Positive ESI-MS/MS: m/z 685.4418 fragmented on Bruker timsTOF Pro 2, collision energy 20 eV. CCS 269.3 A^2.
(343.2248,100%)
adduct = [2M+H]+
formula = C18H26N6O
precursor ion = C36H53N12O2+
fragments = 343.2248 C18H27N6O+
